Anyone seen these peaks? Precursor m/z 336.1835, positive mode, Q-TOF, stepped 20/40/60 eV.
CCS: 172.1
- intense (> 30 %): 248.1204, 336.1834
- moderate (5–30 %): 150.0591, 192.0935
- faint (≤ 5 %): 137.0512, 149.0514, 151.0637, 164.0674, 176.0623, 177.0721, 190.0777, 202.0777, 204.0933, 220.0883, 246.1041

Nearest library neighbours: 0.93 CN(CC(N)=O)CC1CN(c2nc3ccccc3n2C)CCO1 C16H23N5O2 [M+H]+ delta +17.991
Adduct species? [M+H]+
Neutral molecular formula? C16H22FN5O2
Assign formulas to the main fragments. 248.1204 C13H15FN3O+; 204.0933 C11H11FN3+; 202.0777 C11H9FN3+; 192.0935 C10H11FN3+; 176.0623 C9H7FN3+; 150.0591 C8H7FN2+
What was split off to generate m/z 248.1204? C3H8N2O
Top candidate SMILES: CN(CC(N)=O)CC1CN(c2nc3c(F)cccc3n2C)CCO1
